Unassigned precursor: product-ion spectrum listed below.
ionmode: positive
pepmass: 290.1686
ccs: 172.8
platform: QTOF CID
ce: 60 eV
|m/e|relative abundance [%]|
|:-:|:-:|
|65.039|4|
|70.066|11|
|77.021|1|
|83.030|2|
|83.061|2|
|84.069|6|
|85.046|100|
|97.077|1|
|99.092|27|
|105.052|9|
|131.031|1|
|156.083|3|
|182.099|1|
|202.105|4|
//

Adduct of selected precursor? [M+H]+
Calc. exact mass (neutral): 289.1602
Assign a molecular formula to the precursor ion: C13H22F2N3O2+
Fragment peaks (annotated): 99.092 C5H11N2+; 85.046 C5H6F+; 70.066 C4H8N+
What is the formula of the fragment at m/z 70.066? C4H8N+
Mass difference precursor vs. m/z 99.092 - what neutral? C8H11F2NO2
Formula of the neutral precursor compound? C13H21F2N3O2
How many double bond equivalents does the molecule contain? 4
Can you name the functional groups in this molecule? amide, tertiary amine, piperazine
SMILES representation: CNC(=O)CN1CCN(C(=O)C2CCC(F)(F)C2)CC1
